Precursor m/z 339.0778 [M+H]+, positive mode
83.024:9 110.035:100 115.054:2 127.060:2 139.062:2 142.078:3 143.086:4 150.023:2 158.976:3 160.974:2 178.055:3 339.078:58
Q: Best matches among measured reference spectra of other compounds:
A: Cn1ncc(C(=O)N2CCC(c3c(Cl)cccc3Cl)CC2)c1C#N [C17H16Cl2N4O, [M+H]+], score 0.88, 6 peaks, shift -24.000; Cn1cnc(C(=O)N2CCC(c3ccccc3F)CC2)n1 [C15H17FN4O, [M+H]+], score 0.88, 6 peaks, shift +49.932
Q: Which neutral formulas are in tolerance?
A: C15H16Cl2N4O (+1.2 ppm), C16H13F3N2OS (+1.3 ppm), C14H10N8OS (+2.1 ppm), C10H16ClFN6O2S (-6.7 ppm), C12H18O9S (+10.0 ppm); 111 CHNOPSFCl formulas within 10 ppm
Q: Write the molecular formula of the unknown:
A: C15H16Cl2N4O
Q: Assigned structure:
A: C1CN(C(=O)c2ncn(C)n2)CCC1c1c(Cl)cccc1Cl
Q: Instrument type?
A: Bruker timsTOF Pro 2
Q: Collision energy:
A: stepped 20/40/60 eV
Q: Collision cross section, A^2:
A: 175.8
